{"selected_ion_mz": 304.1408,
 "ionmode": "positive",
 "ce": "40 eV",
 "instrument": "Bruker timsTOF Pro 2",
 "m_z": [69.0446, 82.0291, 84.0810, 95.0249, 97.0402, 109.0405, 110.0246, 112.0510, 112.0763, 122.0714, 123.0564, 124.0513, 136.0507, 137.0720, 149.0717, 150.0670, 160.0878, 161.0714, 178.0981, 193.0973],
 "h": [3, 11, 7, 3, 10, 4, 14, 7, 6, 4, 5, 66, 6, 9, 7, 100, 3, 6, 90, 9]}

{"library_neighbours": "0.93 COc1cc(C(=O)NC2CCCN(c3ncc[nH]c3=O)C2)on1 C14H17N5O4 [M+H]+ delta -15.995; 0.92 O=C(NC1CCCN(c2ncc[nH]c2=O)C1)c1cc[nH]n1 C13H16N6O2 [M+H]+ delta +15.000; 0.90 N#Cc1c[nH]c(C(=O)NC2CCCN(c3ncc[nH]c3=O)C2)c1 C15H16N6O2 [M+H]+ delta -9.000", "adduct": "[M+H]+", "candidate_formulas": "C14H17N5O3 (+1.3 ppm), C13H21NO7 (+5.7 ppm), C11H23F2NO4S (+6.4 ppm), C9H23FN3O5P (-8.0 ppm), C11H21N5O3S (-9.9 ppm); 29 CHNOPSFCl formulas within 10 ppm", "formula": "C14H17N5O3", "precursor_ion": "C14H18N5O3+", "fragments": "178.0981 C9H12N3O+; 150.0670 C7H8N3O+; 124.0513 C5H6N3O+", "diagnostic_ions": "84.0810 = tetrahydropyridinium (piperidine type)", "smiles": "Cc1cc(C(=O)NC2CCCN(c3ncc[nH]c3=O)C2)on1"}
